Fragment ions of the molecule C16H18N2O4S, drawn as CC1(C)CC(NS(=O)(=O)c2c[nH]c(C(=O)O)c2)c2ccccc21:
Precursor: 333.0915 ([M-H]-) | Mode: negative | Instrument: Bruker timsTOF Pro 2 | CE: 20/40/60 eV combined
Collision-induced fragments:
strong (>30%): 289.102 [C15H17N2O2S-] 333.092 [C16H17N2O4S-]
medium (5-30%): 66.036 [C4H4N-] 81.022 [C4H3NO-] 128.989 [C4H3NO2S-]
weak (<5%): 63.964 [O2S-] 158.097 [C11H12N-]
Ion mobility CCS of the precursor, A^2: 176.4
